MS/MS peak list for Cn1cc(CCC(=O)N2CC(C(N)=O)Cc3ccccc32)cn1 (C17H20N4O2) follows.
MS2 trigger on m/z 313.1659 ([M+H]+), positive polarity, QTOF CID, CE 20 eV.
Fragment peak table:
**Big peaks** 95.0608 [C5H7N2+] / 137.0712 [C7H9N2O+] / 160.0760 [C10H10NO+] / 177.1025 [C10H13N2O+] / 313.1665 [C17H21N4O2+]
**Mid-size peaks** 132.0811 [C9H10N+] / 296.1398 [C17H18N3O2+]
**Small peaks** 268.1451 [C16H18N3O+]
Collision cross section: 169.3
